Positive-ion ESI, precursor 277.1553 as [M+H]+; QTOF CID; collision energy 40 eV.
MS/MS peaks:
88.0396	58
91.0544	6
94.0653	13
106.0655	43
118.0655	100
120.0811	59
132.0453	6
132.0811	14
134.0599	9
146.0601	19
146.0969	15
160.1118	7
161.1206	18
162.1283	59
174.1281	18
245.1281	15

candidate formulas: C12H21FN2O4 (-1.9 ppm), C15H20N2O3 (+2.3 ppm), C12H24N2O3S (-9.9 ppm); 14 CHNOPSFCl formulas within 10 ppm
formula: C15H20N2O3
smiles: COC(=O)NCC(=O)N1CCCC(C)c2ccccc21
